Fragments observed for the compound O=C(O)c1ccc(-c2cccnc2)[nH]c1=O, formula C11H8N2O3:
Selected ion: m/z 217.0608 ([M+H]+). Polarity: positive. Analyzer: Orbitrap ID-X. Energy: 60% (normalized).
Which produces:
big peaks: 143.0603 [C9H7N2+] / 116.0492 / 142.0524 [C9H6N2+] / 134.0598. mid-size peaks: 171.0553 [C10H7N2O+] / 89.0383. small peaks: 104.0492 / 199.0504 [C11H7N2O2+] / 117.0571 / 144.0556.
